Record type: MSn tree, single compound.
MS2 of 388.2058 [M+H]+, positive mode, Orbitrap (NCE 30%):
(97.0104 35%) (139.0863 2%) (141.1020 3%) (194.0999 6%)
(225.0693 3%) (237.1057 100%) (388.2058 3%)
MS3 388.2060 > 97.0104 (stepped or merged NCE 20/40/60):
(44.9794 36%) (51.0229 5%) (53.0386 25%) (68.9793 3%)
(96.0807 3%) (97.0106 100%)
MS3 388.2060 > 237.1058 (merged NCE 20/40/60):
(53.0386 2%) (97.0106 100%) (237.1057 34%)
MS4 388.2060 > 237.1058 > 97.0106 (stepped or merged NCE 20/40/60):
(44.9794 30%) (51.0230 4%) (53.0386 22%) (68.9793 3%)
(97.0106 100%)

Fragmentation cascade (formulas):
C21H30N3O2S+ -(C16H25N3O2)-> C5H5S+
C21H30N3O2S+ -(C9H13NO)-> C12H17N2OS+ -(C7H12N2O)-> C5H5S+
FORMULA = C21H29N3O2S
SMILES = c1cc(CN2CCC(CNC(=O)NCCc3ccc(OC)cc3)CC2)cs1
